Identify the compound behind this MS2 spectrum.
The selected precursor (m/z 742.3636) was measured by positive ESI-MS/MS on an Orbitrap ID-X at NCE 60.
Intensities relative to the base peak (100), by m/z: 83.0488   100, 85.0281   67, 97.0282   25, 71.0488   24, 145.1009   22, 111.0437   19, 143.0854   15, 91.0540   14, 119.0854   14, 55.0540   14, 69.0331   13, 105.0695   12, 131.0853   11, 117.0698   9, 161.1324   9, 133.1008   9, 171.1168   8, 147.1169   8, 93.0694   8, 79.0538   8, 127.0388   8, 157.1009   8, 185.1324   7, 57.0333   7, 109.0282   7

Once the [M+NH4]+ adduct is accounted for, M = 742.3636 - 18.0338 = 724.3298 Da.
Mass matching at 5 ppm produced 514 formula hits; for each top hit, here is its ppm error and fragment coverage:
C31H53ClN4O13 0.0 ppm, 100%
C42H54Cl2O6 0.0 ppm, 100%
C36H52O15 -1.2 ppm, 100%
Coverage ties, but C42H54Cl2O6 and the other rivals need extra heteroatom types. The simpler C36H52O15 is right (-1.2 ppm; RDBE 11).
Fragment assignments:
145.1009 C11H13+, loss of C25H43NO15
97.0282 C5H5O2+, loss of C31H51NO13
85.0281 C4H5O2+, loss of C32H51NO13
83.0488 C5H7O+, loss of C31H49NO14
71.0488 C4H7O+, loss of C32H49NO14
Portions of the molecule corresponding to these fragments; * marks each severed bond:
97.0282 *c1ccc(=O)oc1
Biosynthetic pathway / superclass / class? Terpenoids; Steroids; Bufadienolides
Result: Hellebrin | C36H52O15 | OC12CCC(c3ccc(=O)oc3)C1(C)CCC1C2CCC2(O)CC(OC3OC(C)C(OC4OC(CO)C(O)C(O)C4O)C(O)C3O)CCC12C=O
